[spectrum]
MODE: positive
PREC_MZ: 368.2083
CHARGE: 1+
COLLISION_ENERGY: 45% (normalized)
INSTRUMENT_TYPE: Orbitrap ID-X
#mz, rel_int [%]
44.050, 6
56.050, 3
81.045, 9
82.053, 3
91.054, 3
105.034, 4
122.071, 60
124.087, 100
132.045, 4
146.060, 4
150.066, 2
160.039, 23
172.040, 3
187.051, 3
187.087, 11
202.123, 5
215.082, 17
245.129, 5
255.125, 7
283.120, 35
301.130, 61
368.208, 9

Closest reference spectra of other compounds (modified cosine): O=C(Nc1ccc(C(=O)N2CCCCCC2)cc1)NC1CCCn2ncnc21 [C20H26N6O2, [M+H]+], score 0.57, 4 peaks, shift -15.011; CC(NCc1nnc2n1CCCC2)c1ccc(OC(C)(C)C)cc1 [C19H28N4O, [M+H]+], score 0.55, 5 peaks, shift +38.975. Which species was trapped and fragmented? [M+H]+. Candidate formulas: C20H25N5O2 (+0.5 ppm), C17H34FNO2S2 (-1.3 ppm), C17H29ClF3N3 (+2.2 ppm), C19H30ClN3O2 (-4.4 ppm); 19 CHNOPSFCl formulas within 5 ppm. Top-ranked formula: C20H25N5O2. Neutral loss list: C5H11N (piperidine) to 283.120. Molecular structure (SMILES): O=C(NCc1ccc(C(=O)N2CCCCC2)cc1)N1CCn2cncc2C1.
